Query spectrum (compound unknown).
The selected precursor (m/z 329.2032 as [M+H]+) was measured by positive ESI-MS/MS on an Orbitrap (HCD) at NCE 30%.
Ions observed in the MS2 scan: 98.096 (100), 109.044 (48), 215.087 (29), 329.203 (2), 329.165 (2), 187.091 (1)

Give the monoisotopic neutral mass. 328.1951. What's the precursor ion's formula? C20H26FN2O+. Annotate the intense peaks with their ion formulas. 215.087 C14H12FO+; 109.044 C7H6F+; 98.096 C6H12N+. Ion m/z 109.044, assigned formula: C7H6F+. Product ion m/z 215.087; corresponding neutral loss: C6H14N2. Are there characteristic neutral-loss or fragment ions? 109.044 = fluorobenzyl. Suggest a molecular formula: C20H25FN2O. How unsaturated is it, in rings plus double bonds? 9. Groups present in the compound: secondary amine; benzene ring; piperidine; aryl fluoride. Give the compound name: 1-{2-[(2-fluorobenzyl)oxy]phenyl}-N-(piperidin-4-ylmethyl)methanamine. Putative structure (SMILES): Fc1ccccc1COc1ccccc1CNCC1CCNCC1.
